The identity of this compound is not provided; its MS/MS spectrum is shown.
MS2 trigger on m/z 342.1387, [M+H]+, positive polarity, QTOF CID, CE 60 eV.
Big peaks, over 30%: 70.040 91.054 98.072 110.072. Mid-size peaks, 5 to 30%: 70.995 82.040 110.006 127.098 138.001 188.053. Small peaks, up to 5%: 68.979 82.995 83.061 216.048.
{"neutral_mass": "341.1310", "precursor_ion": "C17H20N5OS+", "fragments": "110.072 C5H8N3+; 110.006 C5H4NS+; 98.072 C4H8N3+; 91.054 C7H7+; 70.040 C2H4N3+", "diagnostic_ions": "91.054 = benzyl/tropylium", "formula": "C17H19N5OS", "rdbe": "11", "groups": "amide, benzene ring, thiazole", "smiles": "c1(CC(=O)NCc2nncn2CC)csc(Cc2ccccc2)n1", "name": "2-(2-benzyl-1,3-thiazol-4-yl)-N-[(4-ethyl-4H-1,2,4-triazol-3-yl)methyl]acetamide"}
